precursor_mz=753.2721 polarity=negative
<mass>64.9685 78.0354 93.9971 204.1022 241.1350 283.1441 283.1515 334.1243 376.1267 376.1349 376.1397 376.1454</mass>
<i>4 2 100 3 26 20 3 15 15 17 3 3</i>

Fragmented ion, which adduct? [2M-H]-
What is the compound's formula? C18H23N3O4S
Double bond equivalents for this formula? 9
Output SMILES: CNS(=O)(=O)c1cc(C(=O)N2CCCCCC2c2ccncc2)c(C)o1
Instrument: Bruker timsTOF Pro 2
Collision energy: 60 eV
Collision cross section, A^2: 258.1
